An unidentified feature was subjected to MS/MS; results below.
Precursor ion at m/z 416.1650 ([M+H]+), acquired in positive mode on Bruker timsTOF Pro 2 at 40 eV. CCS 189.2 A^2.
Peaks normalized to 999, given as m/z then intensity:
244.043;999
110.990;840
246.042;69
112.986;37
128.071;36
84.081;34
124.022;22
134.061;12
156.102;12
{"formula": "C21H25N3O4S", "groups": "amide; carbamate; benzene ring; piperidine; thiophene", "smiles": "CCOC(=O)N1CCC(NC(=O)c2ccccc2N(C)C(=O)c2cccs2)CC1"}
